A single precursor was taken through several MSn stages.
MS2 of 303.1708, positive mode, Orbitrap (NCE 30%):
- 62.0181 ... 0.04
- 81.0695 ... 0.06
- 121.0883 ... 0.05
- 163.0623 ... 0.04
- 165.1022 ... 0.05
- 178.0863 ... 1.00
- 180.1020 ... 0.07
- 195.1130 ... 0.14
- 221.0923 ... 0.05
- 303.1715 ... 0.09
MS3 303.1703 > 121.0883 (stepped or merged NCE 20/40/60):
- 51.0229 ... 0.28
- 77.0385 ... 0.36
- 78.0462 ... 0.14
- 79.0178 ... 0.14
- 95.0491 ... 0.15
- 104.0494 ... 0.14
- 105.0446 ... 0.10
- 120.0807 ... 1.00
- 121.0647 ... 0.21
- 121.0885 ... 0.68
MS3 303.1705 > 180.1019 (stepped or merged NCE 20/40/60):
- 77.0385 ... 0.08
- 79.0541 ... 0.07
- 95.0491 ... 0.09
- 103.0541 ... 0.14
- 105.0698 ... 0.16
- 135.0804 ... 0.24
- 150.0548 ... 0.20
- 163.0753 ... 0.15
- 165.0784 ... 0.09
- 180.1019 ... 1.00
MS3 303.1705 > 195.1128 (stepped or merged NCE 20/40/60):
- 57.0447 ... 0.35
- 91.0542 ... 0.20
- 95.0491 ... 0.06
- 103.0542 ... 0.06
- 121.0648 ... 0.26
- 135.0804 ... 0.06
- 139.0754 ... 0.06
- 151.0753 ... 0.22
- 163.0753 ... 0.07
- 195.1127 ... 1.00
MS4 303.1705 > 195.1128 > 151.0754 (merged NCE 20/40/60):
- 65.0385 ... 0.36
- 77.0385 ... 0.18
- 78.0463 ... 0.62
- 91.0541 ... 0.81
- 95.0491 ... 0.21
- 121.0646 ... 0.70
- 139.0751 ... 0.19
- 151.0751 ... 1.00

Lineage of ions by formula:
C17H23N2O3+ -(C9H12NO3)-> C8H11N+
C17H23N2O3+ -(C7H9NO)-> C10H14NO2+
C17H23N2O3+ -(C7H8O)-> C10H15N2O2+ -(CH4N2)-> C9H11O2+
{"adduct": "[M+H]+", "formula": "C17H22N2O3", "smiles": "COc1ccc(C(C)=NNC(=O)C2CC23CCC3)c(OC)c1"}
